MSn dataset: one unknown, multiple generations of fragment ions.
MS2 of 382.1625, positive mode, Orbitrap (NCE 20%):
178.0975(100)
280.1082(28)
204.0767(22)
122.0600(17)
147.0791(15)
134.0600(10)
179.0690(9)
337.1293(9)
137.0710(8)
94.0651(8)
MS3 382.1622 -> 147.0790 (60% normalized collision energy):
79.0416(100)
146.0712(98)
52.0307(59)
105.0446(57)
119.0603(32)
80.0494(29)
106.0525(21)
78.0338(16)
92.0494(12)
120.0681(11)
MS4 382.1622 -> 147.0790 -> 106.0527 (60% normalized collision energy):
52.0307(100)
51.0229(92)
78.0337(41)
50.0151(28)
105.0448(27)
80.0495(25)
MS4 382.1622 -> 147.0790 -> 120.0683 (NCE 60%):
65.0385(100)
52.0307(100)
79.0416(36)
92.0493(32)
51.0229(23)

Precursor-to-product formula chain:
C18H20N7O3+ -(C10H11N4O3)-> C8H9N3+ -(C2H3N)-> C6H6N2+
C18H20N7O3+ -(C10H11N4O3)-> C8H9N3+ -(CHN)-> C7H8N2+
1. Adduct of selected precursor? [M+H]+
2. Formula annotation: C18H19N7O3
3. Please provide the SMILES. COc1ccc(NC(=O)NCc2cccc(C(N)=O)c2)cc1-n1nnnc1C
